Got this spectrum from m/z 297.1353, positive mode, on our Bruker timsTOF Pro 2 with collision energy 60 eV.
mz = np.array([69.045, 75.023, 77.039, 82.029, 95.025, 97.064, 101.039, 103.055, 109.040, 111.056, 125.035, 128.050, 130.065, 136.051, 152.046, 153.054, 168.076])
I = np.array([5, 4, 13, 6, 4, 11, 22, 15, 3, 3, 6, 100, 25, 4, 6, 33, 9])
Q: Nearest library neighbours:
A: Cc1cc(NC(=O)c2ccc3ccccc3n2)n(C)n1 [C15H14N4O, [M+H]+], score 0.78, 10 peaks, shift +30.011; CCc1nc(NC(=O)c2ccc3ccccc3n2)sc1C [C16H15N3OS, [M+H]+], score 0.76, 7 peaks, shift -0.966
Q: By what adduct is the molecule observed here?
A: [M+H]+
Q: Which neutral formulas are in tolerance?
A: C9H16N10S (0.0 ppm), C13H25FO2S2 (+0.1 ppm), C10H22Cl2N6 (-0.9 ppm), C16H16N4O2 (+2.4 ppm), C10H21ClN4O4 (+9.8 ppm); 29 CHNOPSFCl formulas within 10 ppm
Q: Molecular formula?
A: C16H16N4O2
Q: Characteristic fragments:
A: 77.039 = phenyl
Q: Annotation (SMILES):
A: COc1c(NC(=O)c2nccc3ccccc23)c(C)nn1C
